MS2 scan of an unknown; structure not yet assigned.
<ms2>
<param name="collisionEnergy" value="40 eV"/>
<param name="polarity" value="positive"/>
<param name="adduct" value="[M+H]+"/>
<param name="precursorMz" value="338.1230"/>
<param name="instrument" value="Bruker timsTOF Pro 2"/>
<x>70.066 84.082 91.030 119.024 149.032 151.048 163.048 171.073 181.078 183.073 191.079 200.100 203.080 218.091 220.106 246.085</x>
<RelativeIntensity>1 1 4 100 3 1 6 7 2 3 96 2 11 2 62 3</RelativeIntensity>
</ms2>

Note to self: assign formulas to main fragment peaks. 220.106 C9H13F3N3+, 203.080 C9H10F3N2+, 191.079 C8H10F3N2+, 171.073 C8H9F2N2+, 119.024 C6H3N2O+
Interpret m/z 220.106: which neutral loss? C6H2N2O
State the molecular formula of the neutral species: C15H14F3N5O
Top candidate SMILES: N#Cc1cc(C(=O)N2CCCC(c3ncc(C(F)(F)F)[nH]3)C2)c[nH]1
